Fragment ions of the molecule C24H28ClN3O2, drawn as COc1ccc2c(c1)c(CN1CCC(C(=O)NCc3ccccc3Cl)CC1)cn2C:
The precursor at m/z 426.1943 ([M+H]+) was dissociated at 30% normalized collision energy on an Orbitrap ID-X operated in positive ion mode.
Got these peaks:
91.0539[1000] C7H7+
121.0756[291] C7H9N2+
172.0865[154]
211.1229[534] C14H15N2+
262.1336[201] C17H16N3+
290.1402[459]
291.1481[244]
382.2023[249] C23H29ClN3+
